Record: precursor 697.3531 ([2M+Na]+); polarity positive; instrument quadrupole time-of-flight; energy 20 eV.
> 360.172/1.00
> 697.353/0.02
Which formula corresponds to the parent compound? C17H27N3O2S.
